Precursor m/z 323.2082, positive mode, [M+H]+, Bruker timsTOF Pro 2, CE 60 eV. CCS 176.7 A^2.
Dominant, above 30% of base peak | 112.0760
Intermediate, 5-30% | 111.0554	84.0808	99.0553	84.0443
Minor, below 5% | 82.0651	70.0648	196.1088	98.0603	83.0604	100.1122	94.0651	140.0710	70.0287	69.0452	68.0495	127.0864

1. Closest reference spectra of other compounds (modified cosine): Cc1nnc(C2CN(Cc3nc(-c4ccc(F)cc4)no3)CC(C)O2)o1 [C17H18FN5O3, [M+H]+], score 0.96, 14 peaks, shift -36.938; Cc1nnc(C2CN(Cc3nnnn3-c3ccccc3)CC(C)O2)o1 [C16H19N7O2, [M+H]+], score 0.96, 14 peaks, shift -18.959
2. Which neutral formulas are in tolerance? C16H26N4O3 (+1.3 ppm), C14H28F2N4S (+2.0 ppm), C10H27N8O2P (+4.5 ppm), C16H31FO3S (+9.7 ppm); 19 CHNOPSFCl formulas within 10 ppm
3. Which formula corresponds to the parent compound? C16H26N4O3
4. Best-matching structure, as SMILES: Cc1nnc(C2CN(CC(=O)N3CCC(C)CC3)CC(C)O2)o1
